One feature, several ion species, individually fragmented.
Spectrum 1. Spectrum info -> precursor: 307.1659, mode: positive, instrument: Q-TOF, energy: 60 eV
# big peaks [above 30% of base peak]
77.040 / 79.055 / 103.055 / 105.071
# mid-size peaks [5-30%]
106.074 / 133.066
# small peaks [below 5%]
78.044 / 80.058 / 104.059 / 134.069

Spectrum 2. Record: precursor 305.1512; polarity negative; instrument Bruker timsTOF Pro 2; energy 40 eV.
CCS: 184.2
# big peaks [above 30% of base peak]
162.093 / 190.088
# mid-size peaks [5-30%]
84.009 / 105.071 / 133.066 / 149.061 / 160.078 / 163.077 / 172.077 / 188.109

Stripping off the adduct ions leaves 306.1586 from 307.1659 as [M+H]+, 306.1585 from 305.1512 as [M-H]-.
FORMULA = C16H22N2O4
FRAGMENTS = from the [M-H]- precursor, 190.088 C11H12NO2-, 172.077 C11H10NO-, 162.093 C10H12NO-, 105.071 C8H9-, 84.009 C3H2NO2-
SMILES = Cc1ccc(C(=O)N2CC(O)C(N(C)CC(=O)O)C2)cc1C
NAME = 2-{[(4R)-1-(3,4-dimethylbenzoyl)-4-hydroxypyrrolidin-3-yl](methyl)amino}acetic acid
